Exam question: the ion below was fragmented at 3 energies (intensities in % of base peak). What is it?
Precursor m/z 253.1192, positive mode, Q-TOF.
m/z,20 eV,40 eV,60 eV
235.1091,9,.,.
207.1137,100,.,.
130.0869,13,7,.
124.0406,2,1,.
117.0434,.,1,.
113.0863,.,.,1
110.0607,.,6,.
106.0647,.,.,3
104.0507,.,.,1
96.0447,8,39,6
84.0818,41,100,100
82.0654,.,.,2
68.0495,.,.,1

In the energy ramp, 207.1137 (C11H15N2O2+) starts as the base peak and 84.0818 (C5H10N+) ends as it.
Precursor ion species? [M+H]+. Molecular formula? C12H16N2O4. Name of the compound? 1-[2-(5-methyl-1,2-oxazol-3-yl)acetyl]piperidine-2-carboxylic acid. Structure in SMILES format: Cc1cc(CC(=O)N2CCCCC2C(=O)O)no1.
